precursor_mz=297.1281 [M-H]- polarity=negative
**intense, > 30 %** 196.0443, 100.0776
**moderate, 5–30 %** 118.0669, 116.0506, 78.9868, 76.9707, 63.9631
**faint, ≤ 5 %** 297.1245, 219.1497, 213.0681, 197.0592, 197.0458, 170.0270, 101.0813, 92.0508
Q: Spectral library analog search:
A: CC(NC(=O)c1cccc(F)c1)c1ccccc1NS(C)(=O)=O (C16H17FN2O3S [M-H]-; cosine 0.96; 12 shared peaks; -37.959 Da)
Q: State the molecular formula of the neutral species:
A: C14H22N2O3S
Q: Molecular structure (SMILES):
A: CCC(C)C(=O)NC(C)c1ccccc1NS(C)(=O)=O
Q: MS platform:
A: Bruker timsTOF Pro 2
Q: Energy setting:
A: 40 eV
Q: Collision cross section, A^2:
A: 169.9
